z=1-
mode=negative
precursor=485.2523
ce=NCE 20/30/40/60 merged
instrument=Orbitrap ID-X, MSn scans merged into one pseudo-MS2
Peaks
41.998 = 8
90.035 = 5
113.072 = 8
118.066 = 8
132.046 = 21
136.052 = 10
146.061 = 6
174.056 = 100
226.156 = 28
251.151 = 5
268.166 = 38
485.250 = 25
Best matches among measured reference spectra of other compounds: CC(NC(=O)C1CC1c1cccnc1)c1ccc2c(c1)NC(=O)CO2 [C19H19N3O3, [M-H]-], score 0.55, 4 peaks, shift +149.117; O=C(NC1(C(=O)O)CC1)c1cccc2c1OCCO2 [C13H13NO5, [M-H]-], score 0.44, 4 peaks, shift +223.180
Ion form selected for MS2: [M-H]-
Which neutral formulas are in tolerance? C24H34N6O5 (+1.0 ppm), C22H47O5PS2 (-1.4 ppm), C27H33F3N4O (-2.2 ppm), C27H38F4OS (+3.3 ppm), C29H37ClF2N2 (-3.6 ppm); 77 CHNOPSFCl formulas within 5 ppm
Which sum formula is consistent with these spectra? C24H34N6O5
How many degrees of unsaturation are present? 11
Which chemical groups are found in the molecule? amide; guanidine; benzene ring
Structure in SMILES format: CC(=O)NC(CC(C)C)C(=O)NC(CCCN=C(N)N)C(=O)Nc1ccc2c(C)cc(=O)oc2c1
What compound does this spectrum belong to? Ac-Leu-Arg-AMC
